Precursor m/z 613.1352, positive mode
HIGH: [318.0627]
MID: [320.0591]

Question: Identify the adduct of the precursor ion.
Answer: [2M+Na]+
Question: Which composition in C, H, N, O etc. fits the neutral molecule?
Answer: C13H14ClN3O3
Question: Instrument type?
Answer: Bruker timsTOF Pro 2
Question: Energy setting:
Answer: 20 eV
Question: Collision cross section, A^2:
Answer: 222.5
